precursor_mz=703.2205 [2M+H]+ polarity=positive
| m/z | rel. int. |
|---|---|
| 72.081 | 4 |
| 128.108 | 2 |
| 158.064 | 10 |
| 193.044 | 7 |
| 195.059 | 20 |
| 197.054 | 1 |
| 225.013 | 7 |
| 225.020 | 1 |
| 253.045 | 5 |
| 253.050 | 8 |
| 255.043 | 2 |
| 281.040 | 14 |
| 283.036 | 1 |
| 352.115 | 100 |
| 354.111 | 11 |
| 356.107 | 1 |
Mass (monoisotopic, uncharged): 351.1075
Candidate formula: C16H21N3O2S2
Functional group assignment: amide; thioether; pyrrolidine; thiophene; pyrimidine
SMILES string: Cc1sc2nc(CSC(C)C(=O)N3CCCC3)[nH]c(=O)c2c1C
MS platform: Bruker timsTOF Pro 2
CE: stepped 20/40/60 eV
CCS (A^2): 248.8
